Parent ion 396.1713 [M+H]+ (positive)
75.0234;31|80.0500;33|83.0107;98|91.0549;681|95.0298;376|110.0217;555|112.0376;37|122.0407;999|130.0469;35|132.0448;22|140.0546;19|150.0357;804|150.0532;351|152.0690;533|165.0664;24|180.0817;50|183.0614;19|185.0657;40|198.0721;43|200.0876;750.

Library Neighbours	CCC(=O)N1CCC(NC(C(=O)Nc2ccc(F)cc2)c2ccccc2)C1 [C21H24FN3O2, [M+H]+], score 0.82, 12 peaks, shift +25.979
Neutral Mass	395.1621
Candidate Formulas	C12H23ClF5N7 (+4.2 ppm), C20H21F4N3O (+4.9 ppm), C17H28F3N3S2 (-9.2 ppm), C13H27ClN7O3P (+9.8 ppm); 101 CHNOPSFCl formulas within 10 ppm
Formula	C20H21F4N3O
Precursor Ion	C20H22F4N3O+
Fragments	152.0690 C6H9F3N+, 150.0532 C6H7F3N+, 150.0357 C8H5FNO+, 112.0376 C3H5F3N+, 110.0217 C3H3F3N+, 83.0107 C2H2F3+, 80.0500 C5H6N+, 75.0234 C6H3+
Smiles	O=C(Nc1ccc(F)cc1)C(NC1CCN(CC(F)(F)F)C1)c1ccccc1
Instrument	Bruker timsTOF Pro 2
Collision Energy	60 eV
Ccs	191.2
